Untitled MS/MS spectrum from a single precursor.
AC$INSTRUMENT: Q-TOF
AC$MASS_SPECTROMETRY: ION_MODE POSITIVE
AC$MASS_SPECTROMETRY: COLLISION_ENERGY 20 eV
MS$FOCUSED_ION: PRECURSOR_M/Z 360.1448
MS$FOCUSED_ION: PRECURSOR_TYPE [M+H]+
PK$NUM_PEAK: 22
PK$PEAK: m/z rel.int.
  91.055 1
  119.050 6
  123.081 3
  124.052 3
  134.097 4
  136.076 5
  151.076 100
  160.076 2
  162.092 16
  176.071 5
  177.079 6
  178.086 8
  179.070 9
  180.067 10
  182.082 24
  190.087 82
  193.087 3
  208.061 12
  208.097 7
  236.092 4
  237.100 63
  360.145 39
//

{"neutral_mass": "359.1369", "fragments": "237.100 C12H15NO4+; 208.061 C10H10NO4+; 190.087 C11H12NO2+; 182.082 C9H12NO3+; 180.067 C9H10NO3+; 179.070 C10H11O3+; 162.092 C10H12NO+; 151.076 C9H11O2+", "formula": "C19H21NO6", "rdbe": "10", "groups": "carboxylic acid, amide, methoxy, benzene ring", "smiles": "COc1ccc(OC(C)C(=O)Nc2ccc(OCC(=O)O)cc2C)cc1", "name": "2-{4-[2-(4-methoxyphenoxy)propanamido]-3-methylphenoxy}acetic acid"}
